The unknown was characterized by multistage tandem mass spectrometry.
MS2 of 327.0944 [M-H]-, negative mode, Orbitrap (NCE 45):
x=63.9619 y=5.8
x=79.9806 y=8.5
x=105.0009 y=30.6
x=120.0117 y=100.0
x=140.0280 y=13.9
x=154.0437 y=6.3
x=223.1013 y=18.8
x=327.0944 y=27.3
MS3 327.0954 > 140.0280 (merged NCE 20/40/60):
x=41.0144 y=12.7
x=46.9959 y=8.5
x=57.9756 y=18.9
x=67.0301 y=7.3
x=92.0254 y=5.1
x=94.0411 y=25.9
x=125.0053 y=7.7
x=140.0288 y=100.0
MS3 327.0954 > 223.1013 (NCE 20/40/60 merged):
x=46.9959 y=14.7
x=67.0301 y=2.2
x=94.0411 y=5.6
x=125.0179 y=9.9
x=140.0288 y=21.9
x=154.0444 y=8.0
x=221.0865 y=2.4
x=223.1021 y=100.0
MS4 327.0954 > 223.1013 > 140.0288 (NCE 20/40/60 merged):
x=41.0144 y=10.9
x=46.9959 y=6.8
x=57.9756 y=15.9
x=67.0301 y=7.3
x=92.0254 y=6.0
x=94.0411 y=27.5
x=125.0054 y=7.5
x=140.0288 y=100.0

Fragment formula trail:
C13H19N4O2S2- -(C8H13NO2S)-> C5H6N3S-
C13H19N4O2S2- -(C3H4O2S)-> C10H15N4S- -(C5H9N)-> C5H6N3S-
FORMULA: C13H20N4O2S2
SMILES: CSc1nccc(N2CCCC(NS(=O)(=O)C3CC3)C2)n1
